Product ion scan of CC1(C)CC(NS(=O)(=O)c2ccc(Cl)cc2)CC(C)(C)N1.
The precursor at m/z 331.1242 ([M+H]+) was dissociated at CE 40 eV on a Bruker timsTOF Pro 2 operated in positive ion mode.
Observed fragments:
81.070	254
83.073	395
111.000	996
123.117	259
139.006	103
140.144	89
174.962	999
258.035	402
CCS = 177.1
